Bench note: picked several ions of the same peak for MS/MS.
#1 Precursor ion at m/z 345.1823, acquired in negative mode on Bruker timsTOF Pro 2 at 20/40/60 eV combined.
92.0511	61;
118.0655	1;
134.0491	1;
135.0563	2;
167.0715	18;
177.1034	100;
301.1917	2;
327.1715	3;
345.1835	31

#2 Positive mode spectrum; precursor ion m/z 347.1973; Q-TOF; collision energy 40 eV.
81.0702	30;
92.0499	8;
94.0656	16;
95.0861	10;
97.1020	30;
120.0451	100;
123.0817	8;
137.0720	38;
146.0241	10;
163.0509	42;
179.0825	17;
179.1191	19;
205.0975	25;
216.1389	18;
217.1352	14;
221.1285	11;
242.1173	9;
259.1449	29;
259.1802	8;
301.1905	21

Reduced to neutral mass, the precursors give 346.1896 from 345.1823 as [M-H]-; 346.1900 from 347.1973 as [M+H]+.
FORMULA: C19H26N2O4
FRAGMENTS: from the [M-H]- precursor, 327.1715 C19H23N2O3-; 177.1034 C10H13N2O-; 167.0715 C9H11O3-; 92.0511 C6H6N-
SMILES: CC(C)NC(=O)c1ccc(NC(=O)CC2(C(=O)O)CCCCC2)cc1
NAME: 1-[({4-[(propan-2-yl)carbamoyl]phenyl}carbamoyl)methyl]cyclohexane-1-carboxylic acid
